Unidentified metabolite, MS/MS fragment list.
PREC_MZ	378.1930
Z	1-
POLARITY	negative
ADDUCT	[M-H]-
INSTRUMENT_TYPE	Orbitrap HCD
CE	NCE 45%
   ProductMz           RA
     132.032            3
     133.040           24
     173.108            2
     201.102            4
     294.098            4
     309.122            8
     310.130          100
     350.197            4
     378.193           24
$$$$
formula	C21H25N5O2
groups	amide; benzene ring; pyridine; imidazole
smiles	CN(C)c1cc(CNC(=O)c2ccc3c(c2)[nH]c(=O)n3C2CCCC2)ccn1
name	1-cyclopentyl-N-{[2-(dimethylamino)pyridin-4-yl]methyl}-2-oxo-2,3-dihydro-1H-1,3-benzodiazole-5-carboxamide
